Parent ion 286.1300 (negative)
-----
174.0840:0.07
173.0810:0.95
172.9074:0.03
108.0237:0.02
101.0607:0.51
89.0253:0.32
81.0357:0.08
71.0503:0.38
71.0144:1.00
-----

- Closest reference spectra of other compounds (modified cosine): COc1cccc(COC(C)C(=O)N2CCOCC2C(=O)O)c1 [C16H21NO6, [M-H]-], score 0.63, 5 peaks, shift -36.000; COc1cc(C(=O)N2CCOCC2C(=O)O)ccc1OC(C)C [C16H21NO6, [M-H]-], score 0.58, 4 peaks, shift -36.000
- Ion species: [M-H]-
- Candidate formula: C13H21NO6
- Proposed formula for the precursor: C13H20NO6-
- Can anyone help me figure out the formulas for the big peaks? 173.0810 C8H13O4-; 101.0607 C5H9O2-; 89.0253 C3H5O3-; 81.0357 C5H5O-; 71.0503 C4H7O-; 71.0144 C3H3O2-
- IHD? 4
- What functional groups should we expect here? carboxylic acid, amide, morpholine
- Elucidated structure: CC(OCC1CCCO1)C(=O)N1CCOCC1C(=O)O
- Which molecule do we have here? 4-{2-[(oxolan-2-yl)methoxy]propanoyl}morpholine-3-carboxylic acid
- Instrument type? Bruker timsTOF Pro 2
- Collision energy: 60 eV
- Collision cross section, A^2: 167.1
